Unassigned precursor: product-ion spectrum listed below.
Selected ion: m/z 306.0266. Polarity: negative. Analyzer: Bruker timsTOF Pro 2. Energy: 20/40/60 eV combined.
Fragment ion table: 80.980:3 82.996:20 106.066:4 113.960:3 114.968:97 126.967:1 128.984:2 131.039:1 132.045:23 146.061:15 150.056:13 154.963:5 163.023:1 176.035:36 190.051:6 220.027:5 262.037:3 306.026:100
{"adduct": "[M-H]-", "formula": "C14H13NO3S2", "smiles": "Cc1cc(C(=O)O)ccc1NC(=O)CSc1cccs1"}
